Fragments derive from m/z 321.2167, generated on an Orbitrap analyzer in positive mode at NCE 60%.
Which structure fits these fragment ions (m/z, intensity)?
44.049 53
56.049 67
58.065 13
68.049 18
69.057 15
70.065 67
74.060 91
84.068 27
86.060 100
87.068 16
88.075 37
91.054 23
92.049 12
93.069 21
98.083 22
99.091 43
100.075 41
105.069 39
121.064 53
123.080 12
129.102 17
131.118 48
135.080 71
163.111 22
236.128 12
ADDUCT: [M+H]+
CANDIDATE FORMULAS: C12H29N6O2P (+1.4 ppm), C18H28N2O3 (-1.8 ppm), C18H31ClF2 (+3.7 ppm); 7 CHNOPSFCl formulas within 5 ppm
FORMULA: C18H28N2O3
GROUPS: amide; alcohol; tertiary amine; benzene ring; piperazine
SMILES: Cc1ccc(C(C)C)c(OCC(=O)N2CCN(CCO)CC2)c1
